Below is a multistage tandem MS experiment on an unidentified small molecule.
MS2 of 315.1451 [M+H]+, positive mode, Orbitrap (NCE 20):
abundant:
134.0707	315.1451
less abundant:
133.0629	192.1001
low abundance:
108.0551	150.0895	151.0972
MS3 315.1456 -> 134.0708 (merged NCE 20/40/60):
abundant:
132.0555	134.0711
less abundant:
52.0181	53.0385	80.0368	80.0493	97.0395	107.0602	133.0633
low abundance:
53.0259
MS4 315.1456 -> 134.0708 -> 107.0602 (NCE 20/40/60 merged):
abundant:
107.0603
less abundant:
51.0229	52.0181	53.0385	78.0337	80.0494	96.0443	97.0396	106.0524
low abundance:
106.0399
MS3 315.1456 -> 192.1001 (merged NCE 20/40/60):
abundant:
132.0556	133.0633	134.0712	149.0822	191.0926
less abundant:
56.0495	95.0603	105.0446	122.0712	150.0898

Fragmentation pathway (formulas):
C16H19N4O3+ -(C9H11NO3)-> C7H8N3+ -(CHN)-> C6H7N2+
C16H19N4O3+ -(C7H7O2)-> C9H12N4O+
Formula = C16H18N4O3
Smiles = COc1ccccc1OCC(=O)NC1CN(c2cnccn2)C1
Name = 2-(2-methoxyphenoxy)-N-[1-(pyrazin-2-yl)azetidin-3-yl]acetamide
